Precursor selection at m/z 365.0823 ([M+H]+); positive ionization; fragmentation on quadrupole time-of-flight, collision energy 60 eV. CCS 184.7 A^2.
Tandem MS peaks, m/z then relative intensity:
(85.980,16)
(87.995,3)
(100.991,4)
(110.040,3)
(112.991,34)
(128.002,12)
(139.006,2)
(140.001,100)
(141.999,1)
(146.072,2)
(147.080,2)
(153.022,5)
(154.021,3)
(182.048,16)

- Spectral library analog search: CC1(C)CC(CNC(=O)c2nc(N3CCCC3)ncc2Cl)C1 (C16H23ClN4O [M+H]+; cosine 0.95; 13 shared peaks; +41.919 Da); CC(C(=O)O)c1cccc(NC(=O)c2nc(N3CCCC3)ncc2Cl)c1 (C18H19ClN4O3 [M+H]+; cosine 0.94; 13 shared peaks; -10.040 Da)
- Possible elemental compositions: C16H14ClFN4O3 (+3.2 ppm), C13H17F5O4S (-4.8 ppm), C11H23Cl2FN4S2 (+6.9 ppm); 152 CHNOPSFCl formulas within 10 ppm
- MolecularFormula: C16H14ClFN4O3
- Structural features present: carboxylic acid; amide; benzene ring; pyrrolidine; pyrimidine; aryl fluoride; aryl chloride
- What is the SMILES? C1CCN(c2ncc(Cl)c(C(=O)Nc3cc(C(=O)O)ccc3F)n2)C1
